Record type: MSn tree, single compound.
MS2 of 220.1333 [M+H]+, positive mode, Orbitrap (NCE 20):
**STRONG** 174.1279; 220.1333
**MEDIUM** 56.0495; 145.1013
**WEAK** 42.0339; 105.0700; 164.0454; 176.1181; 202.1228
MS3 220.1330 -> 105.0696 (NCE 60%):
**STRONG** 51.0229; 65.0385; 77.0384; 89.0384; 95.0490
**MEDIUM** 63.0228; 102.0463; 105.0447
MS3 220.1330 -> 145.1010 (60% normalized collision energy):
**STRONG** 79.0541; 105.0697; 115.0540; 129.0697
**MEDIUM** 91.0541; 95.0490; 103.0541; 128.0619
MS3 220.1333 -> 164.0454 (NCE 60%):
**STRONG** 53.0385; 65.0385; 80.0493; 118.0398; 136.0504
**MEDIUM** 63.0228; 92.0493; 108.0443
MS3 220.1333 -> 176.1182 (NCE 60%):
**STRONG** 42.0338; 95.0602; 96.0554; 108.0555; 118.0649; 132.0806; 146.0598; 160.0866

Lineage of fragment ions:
C13H18NO2+ -(C5H9NO2)-> C8H9+
C13H18NO2+ -(C2H5NO2)-> C11H13+
C13H18NO2+ -(CH2NO)-> C12H16O+
FORMULA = C13H17NO2
SMILES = Cc1ccc(C2(C(=O)O)CCNCC2)cc1
